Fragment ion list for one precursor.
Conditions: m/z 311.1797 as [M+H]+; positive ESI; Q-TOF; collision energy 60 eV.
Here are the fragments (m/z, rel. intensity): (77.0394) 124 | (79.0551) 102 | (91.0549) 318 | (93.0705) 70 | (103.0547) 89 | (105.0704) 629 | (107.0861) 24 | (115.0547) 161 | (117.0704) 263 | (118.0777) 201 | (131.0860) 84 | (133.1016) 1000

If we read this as [M+H]+, the neutral should be 311.1797 - 1.0073 = 310.1724 Da.
25 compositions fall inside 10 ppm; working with C16H26N2O2S (+3.0 ppm; RDBE 5).
Assigned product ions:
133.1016 C10H13+, loss of C6H14N2O2S
118.0777 C9H10+, loss of C7H17N2O2S
117.0704 C9H9+, loss of C7H18N2O2S
115.0547 C9H7+, loss of C7H20N2O2S
105.0704 C8H9+, loss of C8H18N2O2S
91.0549 C7H7+, loss of C9H20N2O2S; benzyl/tropylium
77.0394 C6H5+, loss of C10H22N2O2S; phenyl
Pieces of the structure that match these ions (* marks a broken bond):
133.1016 *Cc1cc(C)c(C)cc1C
118.0777 *c1cc(C)c(C)cc1C
117.0704 *c1cc(C)c(C)cc1C
The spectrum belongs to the C16H26N2O2S compound CCNS(=O)(=O)C1CCN(Cc2cc(C)c(C)cc2C)C1.
